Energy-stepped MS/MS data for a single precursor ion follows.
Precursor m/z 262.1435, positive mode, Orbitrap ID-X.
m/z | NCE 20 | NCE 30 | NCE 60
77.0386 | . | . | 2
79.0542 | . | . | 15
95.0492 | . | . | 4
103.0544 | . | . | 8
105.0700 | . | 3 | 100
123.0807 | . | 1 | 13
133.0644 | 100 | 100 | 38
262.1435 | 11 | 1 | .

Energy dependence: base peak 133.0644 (C9H9O+) at low CE -> 105.0700 (C8H9+) at high CE.
Q: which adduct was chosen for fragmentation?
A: [M+H]+
Q: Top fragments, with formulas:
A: 133.0644 C9H9O+, 105.0700 C8H9+, 79.0542 C6H7+
Q: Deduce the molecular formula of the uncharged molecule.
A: C15H19NO3
Q: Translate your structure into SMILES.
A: Cc1cccc(C)c1C(=O)N1CCCC(C(=O)O)C1
